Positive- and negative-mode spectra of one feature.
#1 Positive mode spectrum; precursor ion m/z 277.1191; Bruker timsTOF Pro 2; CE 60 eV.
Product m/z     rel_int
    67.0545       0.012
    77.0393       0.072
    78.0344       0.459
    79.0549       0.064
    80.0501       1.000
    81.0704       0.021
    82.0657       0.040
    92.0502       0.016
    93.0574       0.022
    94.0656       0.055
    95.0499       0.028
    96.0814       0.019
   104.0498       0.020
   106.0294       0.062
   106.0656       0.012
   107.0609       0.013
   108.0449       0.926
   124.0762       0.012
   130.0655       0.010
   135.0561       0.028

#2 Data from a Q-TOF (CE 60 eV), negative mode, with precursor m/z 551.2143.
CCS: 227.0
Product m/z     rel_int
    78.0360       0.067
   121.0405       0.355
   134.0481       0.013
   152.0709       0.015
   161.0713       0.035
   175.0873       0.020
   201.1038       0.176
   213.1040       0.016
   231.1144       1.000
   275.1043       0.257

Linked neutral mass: 276.1118 from 277.1191 as [M+H]+; 276.1108 from 551.2143 as [2M-H]-
{"formula": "C14H16N2O4", "fragments": "from the [M+H]+ precursor, 108.0449 C6H6NO+; 80.0501 C5H6N+; 79.0549 C6H7+; 78.0344 C5H4N+; 77.0393 C6H5+", "smiles": "O=C(c1cccnc1)N1CC2COCCC2(C(=O)O)C1"}
